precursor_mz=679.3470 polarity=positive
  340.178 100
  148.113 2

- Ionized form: [2M+H]+
- Formula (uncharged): C18H21N5O2
- Peak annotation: 340.178 C18H22N5O2+
- Which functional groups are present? amide, pyridine, imidazole
- Please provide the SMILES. Cn1cnc2[nH]c(=O)cc(C(=O)NCc3cnccc3C(C)(C)C)c21
- Which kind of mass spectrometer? Bruker timsTOF Pro 2
- Collision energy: 20/40/60 eV combined
- Collision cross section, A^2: 260.6
